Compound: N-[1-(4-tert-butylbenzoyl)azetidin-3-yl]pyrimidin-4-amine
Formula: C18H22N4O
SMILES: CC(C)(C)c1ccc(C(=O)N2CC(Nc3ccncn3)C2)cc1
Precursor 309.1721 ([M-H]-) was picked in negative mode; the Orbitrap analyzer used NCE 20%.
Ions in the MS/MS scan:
MAJOR (30-100%): 94.040 309.171 | MODERATE (5-30%): 176.107 202.123 | MINOR (0-5%): 120.056
